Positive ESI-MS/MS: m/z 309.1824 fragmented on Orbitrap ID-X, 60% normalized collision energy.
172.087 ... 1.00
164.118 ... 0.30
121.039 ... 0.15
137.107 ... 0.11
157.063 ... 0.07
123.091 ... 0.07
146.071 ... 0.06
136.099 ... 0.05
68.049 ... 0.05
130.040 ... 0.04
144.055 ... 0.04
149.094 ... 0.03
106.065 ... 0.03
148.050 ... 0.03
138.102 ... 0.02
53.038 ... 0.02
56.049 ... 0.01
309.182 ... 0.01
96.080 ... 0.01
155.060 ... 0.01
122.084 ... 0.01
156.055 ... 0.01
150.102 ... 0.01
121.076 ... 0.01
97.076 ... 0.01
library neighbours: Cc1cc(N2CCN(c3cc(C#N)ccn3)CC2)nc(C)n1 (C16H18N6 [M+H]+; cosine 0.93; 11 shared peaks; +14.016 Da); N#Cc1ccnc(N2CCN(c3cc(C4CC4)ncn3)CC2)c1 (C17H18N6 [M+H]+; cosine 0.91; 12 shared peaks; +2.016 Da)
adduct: [M+H]+
formula: C17H20N6
fragments: 172.087 C10H10N3+; 164.118 C9H14N3+; 157.063 C9H7N3+; 146.071 C8H8N3+; 123.091 C7H11N2+
groups: nitrile; pyridine; piperazine; pyrimidine
smiles: CCc1cc(N2CCN(c3cc(C#N)ccn3)CC2)nc(C)n1
